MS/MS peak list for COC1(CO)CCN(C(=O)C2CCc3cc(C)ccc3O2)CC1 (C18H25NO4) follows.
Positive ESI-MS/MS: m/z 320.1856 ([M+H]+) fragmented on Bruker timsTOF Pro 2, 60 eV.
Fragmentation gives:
(91.055 774)
(96.081 178)
(103.055 146)
(114.092 167)
(117.071 346)
(119.086 999)
(132.058 230)
(147.081 464)
